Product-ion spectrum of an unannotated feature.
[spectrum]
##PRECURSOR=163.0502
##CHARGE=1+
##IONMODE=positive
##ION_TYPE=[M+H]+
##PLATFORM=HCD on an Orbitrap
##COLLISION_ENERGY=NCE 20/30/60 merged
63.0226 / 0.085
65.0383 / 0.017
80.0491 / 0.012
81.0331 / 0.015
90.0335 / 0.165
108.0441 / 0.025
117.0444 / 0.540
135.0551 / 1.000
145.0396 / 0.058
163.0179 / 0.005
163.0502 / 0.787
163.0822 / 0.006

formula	C8H6N2O2
smiles	O=C(O)c1ccc2cc[nH]c2n1
